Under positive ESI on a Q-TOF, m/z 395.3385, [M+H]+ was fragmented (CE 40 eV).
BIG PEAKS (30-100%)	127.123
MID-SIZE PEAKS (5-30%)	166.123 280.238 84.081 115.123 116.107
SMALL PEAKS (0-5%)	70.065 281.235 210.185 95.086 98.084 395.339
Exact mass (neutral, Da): 394.3308
Calculated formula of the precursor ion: C22H43N4O2+
MS2 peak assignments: 280.238 C16H30N3O+; 166.123 C10H16NO+; 127.123 C7H15N2+
What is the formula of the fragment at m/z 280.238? C16H30N3O+
The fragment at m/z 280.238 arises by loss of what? C6H13NO
What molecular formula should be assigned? C22H42N4O2
IHD? 4
Which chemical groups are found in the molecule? amide; tertiary amine; piperazine; morpholine
Structural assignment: CCN1CCN(CCC(=O)NCC2(N3CCOC(C)(C)C3)CCCCC2)CC1
